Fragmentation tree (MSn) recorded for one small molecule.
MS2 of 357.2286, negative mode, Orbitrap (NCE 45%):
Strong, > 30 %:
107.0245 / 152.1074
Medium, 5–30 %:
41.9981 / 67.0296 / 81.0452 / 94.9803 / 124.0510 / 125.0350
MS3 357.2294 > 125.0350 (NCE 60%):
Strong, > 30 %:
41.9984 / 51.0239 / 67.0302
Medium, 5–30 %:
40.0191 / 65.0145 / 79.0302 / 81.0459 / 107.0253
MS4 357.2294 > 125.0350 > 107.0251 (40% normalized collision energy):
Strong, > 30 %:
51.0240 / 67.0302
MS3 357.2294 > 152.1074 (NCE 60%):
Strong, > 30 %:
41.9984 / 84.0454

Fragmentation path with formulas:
C20H29N4O2- -(C11H15N3O)-> C9H14NO-
1. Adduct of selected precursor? [M-H]-
2. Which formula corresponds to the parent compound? C20H30N4O2
3. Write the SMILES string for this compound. CN(C(=O)C1CC2(CCC2)C1)C1CCCN(C(=O)Cc2ccn[nH]2)CC1
